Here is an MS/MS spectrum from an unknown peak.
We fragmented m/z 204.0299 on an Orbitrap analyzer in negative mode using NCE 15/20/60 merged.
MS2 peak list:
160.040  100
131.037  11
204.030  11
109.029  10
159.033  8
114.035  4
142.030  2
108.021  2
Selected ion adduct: [M-H]-. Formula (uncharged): C10H7NO4. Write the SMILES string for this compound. c1cc(C=C(C#N)C(=O)O)cc(O)c1O.
